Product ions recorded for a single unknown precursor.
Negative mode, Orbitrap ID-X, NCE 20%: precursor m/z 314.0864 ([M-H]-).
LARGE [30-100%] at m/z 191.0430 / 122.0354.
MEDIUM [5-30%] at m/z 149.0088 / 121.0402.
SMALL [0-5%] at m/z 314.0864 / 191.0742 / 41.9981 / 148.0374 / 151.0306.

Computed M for [M-H]-: 314.0864 + 1.0073 = 315.0937
Exam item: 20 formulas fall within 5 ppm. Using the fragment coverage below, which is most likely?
C10H17N7OS2 +0.2 ppm, 98%
C15H11F2N5O +1.6 ppm, 99%
C12H12F3N5O2 -2.0 ppm, 99%
C13H16F2N3O2P -3.6 ppm, 99%
C14H16ClF2N3O -4.2 ppm, 98%
Spectrum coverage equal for C12H12F3N5O2 and C15H11F2N5O. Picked C12H12F3N5O2, -2.0 ppm, RDBE 8.
Fragment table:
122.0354 C5H4N3O-, loss of C7H7F3N2O
121.0402 C6H5N2O-, loss of C6H6F3N3O
Product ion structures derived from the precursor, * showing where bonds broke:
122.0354 *C(=O)Nc1cc(C)[nH]n1
121.0402 *c1ccc(=O)n(C(*)C)n1
Structure: Cc1cc(NC(=O)C(C)n2nc(C(F)(F)F)ccc2=O)n[nH]1 (C12H12F3N5O2).
